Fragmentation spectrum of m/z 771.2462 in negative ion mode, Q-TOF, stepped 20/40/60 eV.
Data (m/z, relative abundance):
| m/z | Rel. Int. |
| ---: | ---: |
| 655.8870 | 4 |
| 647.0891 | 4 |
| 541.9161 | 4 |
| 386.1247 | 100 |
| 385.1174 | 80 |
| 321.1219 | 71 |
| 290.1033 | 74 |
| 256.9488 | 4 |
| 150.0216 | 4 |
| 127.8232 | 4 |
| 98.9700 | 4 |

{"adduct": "[2M-H]-", "formula": "C20H19FN2O5", "smiles": "COc1ccc(C(=O)N2CCCC2)cc1NC(=O)c1ccc(C(=O)O)cc1F"}
